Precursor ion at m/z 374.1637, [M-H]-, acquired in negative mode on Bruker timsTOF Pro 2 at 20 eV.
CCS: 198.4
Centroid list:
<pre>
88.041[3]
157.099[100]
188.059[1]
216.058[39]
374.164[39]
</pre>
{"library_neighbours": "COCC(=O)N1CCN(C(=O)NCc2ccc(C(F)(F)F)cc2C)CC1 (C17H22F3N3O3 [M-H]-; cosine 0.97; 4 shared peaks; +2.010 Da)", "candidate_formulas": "C18H22FN5O3 (+0.8 ppm), C15H29ClF3N3S (-3.5 ppm), C13H25N7O4S (+5.6 ppm), C18H27F2NO3S (+8.0 ppm), C15H26ClN5O4 (+9.7 ppm); 72 CHNOPSFCl formulas within 10 ppm", "formula": "C18H22FN5O3", "precursor_ion": "C18H21FN5O3-", "fragments": "216.058 C11H7FN3O-, 157.099 C7H13N2O2-", "smiles": "COCC(=O)N1CCN(C(=O)NCc2ccc(-n3ccnc3)c(F)c2)CC1"}
